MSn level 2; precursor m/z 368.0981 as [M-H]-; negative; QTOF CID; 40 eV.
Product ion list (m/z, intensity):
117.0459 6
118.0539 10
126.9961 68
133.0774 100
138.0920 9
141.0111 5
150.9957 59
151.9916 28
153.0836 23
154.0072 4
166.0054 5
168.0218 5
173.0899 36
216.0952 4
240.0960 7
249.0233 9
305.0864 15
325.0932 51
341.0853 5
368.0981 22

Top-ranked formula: C17H18ClF2N3O2
Which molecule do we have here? N-(7-chloro-2,3-dihydro-1-benzofuran-3-yl)-4-(difluoromethyl)-1-(2-methylpropyl)-1H-pyrazole-3-carboxamide
Which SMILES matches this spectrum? CC(C)Cn1cc(C(F)F)c(C(=O)NC2COc3c(Cl)cccc32)n1
